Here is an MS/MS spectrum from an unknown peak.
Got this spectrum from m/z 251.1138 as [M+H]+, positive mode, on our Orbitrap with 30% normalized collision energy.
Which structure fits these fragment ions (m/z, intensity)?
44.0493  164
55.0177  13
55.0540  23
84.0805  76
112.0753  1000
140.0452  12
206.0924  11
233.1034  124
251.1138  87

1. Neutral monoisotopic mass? 250.1066
2. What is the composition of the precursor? C11H15N4O3+
3. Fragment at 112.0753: C6H10NO+
4. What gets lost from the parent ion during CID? H2O (water) to 233.1034
5. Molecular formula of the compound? C11H14N4O3
6. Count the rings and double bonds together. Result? 7
7. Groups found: amide; lactam; pyrimidine
8. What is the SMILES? c1(=O)cc(C(=O)NCC2CCN(C)C2=O)nc[nH]1
